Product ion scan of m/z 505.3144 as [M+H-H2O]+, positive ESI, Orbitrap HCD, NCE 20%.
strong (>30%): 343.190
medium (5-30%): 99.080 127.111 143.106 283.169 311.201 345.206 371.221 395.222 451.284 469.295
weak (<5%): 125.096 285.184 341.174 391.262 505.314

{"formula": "C29H46O8", "smiles": "CC(=O)OC1CC2(C)C(CC1O)C(=O)C=C1C2CCC2(C)C(C(C)(O)C(O)CCC(C)(C)O)CCC12O", "name": "2-O-Acetyl-20-hydroxyecdysone", "main_genus": "Rhaponticum"}
